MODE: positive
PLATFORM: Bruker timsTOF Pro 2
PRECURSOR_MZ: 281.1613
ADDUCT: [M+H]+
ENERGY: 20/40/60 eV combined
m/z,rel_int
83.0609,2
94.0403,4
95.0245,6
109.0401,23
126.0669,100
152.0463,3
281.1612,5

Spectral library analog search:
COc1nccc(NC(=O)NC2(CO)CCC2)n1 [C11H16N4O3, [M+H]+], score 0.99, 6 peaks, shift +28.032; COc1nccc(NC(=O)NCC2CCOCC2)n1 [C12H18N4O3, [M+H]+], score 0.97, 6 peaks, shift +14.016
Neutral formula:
C13H20N4O3
What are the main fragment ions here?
152.0463 C6H6N3O2+; 126.0669 C5H8N3O+; 109.0401 C5H5N2O+; 95.0245 C4H3N2O+; 94.0403 C4H4N3+
Predicted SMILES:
COc1nccc(NC(=O)NC2CCOC(C)(C)C2)n1
